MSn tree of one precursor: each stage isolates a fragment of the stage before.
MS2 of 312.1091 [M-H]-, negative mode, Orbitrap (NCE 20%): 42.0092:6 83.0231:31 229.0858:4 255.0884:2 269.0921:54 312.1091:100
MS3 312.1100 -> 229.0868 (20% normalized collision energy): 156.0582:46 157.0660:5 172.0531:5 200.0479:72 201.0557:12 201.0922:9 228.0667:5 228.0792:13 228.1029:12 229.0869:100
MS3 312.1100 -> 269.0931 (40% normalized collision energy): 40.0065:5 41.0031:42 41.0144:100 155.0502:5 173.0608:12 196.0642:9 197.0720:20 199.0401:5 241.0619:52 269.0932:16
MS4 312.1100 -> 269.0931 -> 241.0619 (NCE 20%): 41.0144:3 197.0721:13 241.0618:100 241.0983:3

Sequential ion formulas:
C15H14N5O3- -(CHN5)-> C14H13O3-
Question: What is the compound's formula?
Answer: C15H15N5O3
Question: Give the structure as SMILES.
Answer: CCOC(=O)c1ccc(-c2ccc(CNc3nn[nH]n3)o2)cc1
